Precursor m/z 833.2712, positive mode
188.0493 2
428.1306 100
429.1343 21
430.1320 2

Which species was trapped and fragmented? [2M+Na]+. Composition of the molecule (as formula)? C21H24FNO4S. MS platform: Bruker timsTOF Pro 2. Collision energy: 60 eV. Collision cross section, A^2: 274.2.
